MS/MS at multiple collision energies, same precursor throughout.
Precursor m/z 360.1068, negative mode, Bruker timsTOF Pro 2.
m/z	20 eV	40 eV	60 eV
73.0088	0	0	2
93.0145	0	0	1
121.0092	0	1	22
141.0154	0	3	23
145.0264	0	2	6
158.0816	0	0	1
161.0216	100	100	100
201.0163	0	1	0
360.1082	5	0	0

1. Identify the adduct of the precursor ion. [M-H]-
2. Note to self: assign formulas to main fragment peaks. 161.0216 C7H4F3O-, 141.0154 C7H3F2O-, 121.0092 C7H2FO-
3. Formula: C16H18F3NO5
4. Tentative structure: C1COCCC1N(CC(=O)O)C(=O)COc1ccc(C(F)(F)F)cc1
